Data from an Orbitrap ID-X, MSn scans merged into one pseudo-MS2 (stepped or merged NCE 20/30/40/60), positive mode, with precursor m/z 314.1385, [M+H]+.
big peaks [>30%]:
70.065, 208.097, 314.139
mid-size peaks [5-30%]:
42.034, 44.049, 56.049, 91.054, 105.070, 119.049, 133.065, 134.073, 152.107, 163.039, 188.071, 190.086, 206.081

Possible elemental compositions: C18H19NO4 (-0.6 ppm), C9H21FN5O4P (-0.9 ppm), C10H21ClFN5O3 (-1.5 ppm), C19H20FNS (+3.8 ppm), C11H16FN7O3 (+4.3 ppm); 21 CHNOPSFCl formulas within 5 ppm. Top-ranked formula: C18H19NO4. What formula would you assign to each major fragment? 208.097 C11H14NO3+, 163.039 C9H7O3+, 134.073 C9H10O+, 119.049 C8H7O+, 91.054 C7H7+, 70.065 C4H8N+, 56.049 C3H6N+, 42.034 C2H4N+. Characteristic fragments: 91.054 = benzyl/tropylium. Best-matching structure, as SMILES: O=C(O)c1cccc(OCCN2CCOc3ccccc3C2)c1.
